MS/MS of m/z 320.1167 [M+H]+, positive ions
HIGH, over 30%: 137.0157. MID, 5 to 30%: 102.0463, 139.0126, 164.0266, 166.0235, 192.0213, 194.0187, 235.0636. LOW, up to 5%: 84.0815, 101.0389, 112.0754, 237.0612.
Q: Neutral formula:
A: C16H18ClN3O2
Q: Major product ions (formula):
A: 235.0636 C12H12ClN2O+, 192.0213 C10H7ClNO+, 164.0266 C9H7ClN+
Q: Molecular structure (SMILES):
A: CC1(C)C(=O)NCCN1Cc1coc(-c2cccc(Cl)c2)n1
Q: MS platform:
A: Bruker timsTOF Pro 2
Q: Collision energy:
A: 40 eV
Q: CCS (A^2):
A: 177.3
